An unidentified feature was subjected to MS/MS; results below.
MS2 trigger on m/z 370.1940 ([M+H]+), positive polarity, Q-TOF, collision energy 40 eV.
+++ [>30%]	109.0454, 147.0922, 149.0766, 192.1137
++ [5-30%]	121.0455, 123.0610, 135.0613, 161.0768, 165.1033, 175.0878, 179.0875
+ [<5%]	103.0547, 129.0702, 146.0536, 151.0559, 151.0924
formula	C21H24FN3O2
smiles	O=C(NC1(c2ccc(F)cc2)CCOCC1)c1cc(N2CCCC2)ccn1
